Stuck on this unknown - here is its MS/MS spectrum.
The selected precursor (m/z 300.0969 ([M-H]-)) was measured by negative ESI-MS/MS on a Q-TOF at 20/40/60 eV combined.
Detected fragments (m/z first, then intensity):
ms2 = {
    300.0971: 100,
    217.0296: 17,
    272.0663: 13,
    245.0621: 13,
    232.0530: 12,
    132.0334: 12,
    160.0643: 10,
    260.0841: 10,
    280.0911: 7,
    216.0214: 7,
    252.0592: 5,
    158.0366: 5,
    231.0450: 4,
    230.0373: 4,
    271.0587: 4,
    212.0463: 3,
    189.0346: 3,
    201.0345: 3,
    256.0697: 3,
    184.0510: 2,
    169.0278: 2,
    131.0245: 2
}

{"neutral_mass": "301.1038", "formula": "C13H14F3N3O2", "rdbe": "7", "groups": "amide; benzene ring; imidazole; trifluoromethyl", "smiles": "CCn1c(=O)[nH]c2cc(C(=O)N(C)CC(F)(F)F)ccc21", "name": "1-ethyl-N-methyl-2-oxo-N-(2,2,2-trifluoroethyl)-2,3-dihydro-1H-1,3-benzodiazole-5-carboxamide"}
